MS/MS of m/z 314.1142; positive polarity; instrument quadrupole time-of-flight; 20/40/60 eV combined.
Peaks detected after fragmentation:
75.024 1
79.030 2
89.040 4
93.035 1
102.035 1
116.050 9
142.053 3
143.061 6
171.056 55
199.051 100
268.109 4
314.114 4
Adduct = [M+H]+
Formula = C16H15N3O4
Smiles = O=C(O)C1CCCN1C(=O)c1cccc(Oc2cnccn2)c1
